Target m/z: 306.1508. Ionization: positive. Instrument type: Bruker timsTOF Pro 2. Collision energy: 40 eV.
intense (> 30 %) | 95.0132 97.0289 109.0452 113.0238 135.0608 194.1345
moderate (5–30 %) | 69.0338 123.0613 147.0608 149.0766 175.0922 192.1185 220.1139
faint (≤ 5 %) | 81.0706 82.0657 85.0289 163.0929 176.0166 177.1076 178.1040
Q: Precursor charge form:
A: [M+H]+
Q: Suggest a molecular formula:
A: C17H20FNO3
Q: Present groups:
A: carboxylic acid, amide, benzene ring, piperidine, aryl fluoride
Q: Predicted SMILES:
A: O=C(O)C1(C(=O)N2CCC(Cc3cccc(F)c3)CC2)CC1
